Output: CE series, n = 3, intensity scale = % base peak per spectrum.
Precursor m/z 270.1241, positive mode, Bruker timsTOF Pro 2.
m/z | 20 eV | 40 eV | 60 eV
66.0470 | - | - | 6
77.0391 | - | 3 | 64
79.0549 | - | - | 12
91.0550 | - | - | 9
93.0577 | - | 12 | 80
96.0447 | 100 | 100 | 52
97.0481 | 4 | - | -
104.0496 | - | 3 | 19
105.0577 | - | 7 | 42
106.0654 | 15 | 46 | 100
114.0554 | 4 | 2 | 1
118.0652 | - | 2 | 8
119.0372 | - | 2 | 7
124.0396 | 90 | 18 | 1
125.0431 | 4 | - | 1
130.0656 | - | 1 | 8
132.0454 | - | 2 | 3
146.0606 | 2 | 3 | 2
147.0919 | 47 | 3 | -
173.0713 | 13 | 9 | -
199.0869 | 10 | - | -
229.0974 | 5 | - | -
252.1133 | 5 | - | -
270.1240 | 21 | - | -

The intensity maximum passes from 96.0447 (C5H6NO+) at low energy to 106.0654 (C7H8N+) at high energy.
Adduct: [M+H]+
Fragments: 173.0713 C10H9N2O+; 147.0919 C9H11N2+; 124.0396 C6H6NO2+; 106.0654 C7H8N+; 105.0577 C7H7N+; 104.0496 C7H6N+; 96.0447 C5H6NO+; 93.0577 C6H7N+
Formula: C15H15N3O2
Smiles: Cc1cc(CC(=O)N(CCC#N)c2ccccc2)no1
